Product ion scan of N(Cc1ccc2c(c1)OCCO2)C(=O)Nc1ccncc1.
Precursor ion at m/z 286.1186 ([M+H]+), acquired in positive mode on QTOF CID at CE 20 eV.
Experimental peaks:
95.061 100
121.040 15
149.060 7
286.119 29
